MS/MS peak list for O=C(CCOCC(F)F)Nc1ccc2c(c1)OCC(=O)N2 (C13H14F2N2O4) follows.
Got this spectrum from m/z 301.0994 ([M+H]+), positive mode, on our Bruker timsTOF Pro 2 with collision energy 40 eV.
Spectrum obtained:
65.0200 : 8 / 80.0495 : 4 / 95.0306 : 30 / 95.0606 : 10 / 107.0608 : 8 / 108.0446 : 6 / 123.0556 : 23 / 135.0556 : 60 / 137.0710 : 6 / 148.0400 : 3 / 149.0471 : 3 / 149.0717 : 5 / 163.0507 : 100 / 165.0662 : 38 / 177.0661 : 20 / 191.0824 : 4 / 201.0673 : 3 / 219.0768 : 2
Collision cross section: 167.7
